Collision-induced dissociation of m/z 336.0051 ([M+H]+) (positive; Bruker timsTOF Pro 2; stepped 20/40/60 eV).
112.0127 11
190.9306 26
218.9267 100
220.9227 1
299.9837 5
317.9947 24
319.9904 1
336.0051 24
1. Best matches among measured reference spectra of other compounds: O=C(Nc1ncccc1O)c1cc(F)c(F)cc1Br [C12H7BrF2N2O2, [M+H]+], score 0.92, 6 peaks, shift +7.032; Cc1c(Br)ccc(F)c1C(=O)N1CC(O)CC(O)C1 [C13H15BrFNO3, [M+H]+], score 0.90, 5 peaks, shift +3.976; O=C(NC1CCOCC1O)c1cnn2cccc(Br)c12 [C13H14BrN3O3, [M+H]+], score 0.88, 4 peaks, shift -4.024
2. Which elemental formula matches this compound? C12H12BrF2NO3
3. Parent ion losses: H2O (water) to 317.9947
4. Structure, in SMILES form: O=C(c1cc(F)cc(Br)c1F)N1CC(O)CC(O)C1
